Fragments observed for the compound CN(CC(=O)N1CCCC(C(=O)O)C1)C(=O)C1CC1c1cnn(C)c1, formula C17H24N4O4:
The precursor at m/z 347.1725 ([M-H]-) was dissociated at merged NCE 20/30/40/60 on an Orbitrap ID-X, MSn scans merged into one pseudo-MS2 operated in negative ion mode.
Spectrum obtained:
128.0716 Th, 100 "C6H10NO2-"
149.0720 Th, 2 "C8H9N2O-"
155.1190 Th, 2 "C8H15N2O-"
165.1033 Th, 2 "C9H13N2O-"
192.1140 Th, 7 "C10H14N3O-"
218.0932 Th, 3 "C11H12N3O2-"
303.1823 Th, 18 "C16H23N4O2-"
347.1721 Th, 15 "C17H23N4O4-"
